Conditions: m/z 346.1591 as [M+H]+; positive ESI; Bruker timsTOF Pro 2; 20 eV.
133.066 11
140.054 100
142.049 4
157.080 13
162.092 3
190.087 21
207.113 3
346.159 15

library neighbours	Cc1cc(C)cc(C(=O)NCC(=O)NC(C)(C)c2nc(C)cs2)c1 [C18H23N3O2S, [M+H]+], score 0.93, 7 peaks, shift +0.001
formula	C18H23N3O2S
fragments	190.087 C11H12NO2+, 162.092 C10H12NO+, 157.080 C7H13N2S+, 140.054 C7H10NS+, 133.066 C9H9O+
smiles	CCC(C)(NC(=O)CNC(=O)c1cc(C)cc(C)c1)c1nccs1
name	2-[(3,5-dimethylphenyl)formamido]-N-[2-(1,3-thiazol-2-yl)butan-2-yl]acetamide
